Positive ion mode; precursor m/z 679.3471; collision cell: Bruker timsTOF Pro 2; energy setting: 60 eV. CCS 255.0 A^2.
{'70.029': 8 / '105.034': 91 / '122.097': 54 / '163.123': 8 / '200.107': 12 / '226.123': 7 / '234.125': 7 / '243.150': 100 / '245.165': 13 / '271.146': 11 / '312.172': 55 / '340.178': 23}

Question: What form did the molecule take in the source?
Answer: [2M+H]+
Question: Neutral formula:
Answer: C18H21N5O2
Question: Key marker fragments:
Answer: 105.034 = benzoyl
Question: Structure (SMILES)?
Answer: O=C(c1ccccc1)N1CCC2(CCN(C(=O)c3c[nH]nn3)CC2)C1
